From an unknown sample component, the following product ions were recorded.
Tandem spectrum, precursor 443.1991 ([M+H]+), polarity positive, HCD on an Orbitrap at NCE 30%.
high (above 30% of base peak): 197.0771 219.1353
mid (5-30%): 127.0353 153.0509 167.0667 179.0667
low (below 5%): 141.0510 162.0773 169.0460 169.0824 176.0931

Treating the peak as [M+H]+ leaves a neutral of 443.1991 - 1.0073 = 442.1918 Da.
Of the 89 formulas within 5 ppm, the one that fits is C22H24F2N6O2 (-2.4 ppm, RDBE 13).
Candidate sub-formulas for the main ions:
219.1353 C10H15N6+, loss of C12H10F2O2
197.0771 C11H11F2O+, loss of C11H14N6O
179.0667 C11H9F2+, loss of C11H16N6O2
153.0509 C9H7F2+, loss of C13H18N6O2
127.0353 C7H5F2+, loss of C15H20N6O2
Matched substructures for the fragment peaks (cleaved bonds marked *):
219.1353 *N1CCN(c2nccn3cnnc23)C(C)C1
197.0771 *C1(c2ccc(F)cc2F)CCOCC1
What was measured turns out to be CC1CN(C(=O)C2(c3ccc(F)cc3F)CCOCC2)CCN1c1nccn2cnnc12, i.e. C22H24F2N6O2.
